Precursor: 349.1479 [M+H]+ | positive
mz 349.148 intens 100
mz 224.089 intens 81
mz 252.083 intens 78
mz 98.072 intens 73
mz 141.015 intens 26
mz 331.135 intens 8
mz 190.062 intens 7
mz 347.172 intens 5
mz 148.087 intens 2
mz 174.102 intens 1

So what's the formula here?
C17H18F2N4O2
Does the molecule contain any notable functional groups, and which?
amide, benzene ring, piperidine, pyrazole, aryl fluoride
Assigned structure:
Cn1ccc(NC(=O)C2CCN(C(=O)c3ccc(F)cc3F)CC2)n1
MS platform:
Bruker timsTOF Pro 2
Energy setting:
20 eV
Collision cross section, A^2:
174.8
